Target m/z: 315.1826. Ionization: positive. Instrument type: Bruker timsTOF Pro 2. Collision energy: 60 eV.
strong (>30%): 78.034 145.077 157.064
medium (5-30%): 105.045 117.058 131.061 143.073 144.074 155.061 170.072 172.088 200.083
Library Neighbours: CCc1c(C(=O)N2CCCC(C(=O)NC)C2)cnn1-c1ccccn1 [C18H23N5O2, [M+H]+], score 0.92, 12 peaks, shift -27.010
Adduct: [M+H]+
Neutral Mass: 314.1743
Formula: C17H22N4O2
Fragments: 200.083 C11H10N3O+; 172.088 C10H10N3+; 170.072 C10H8N3+; 155.061 C10H7N2+; 78.034 C5H4N+
Groups: amide, pyridine, morpholine, pyrazole
Smiles: C1C(C)OC(C)CN1C(=O)c1cnn(-c2ccccn2)c1CC
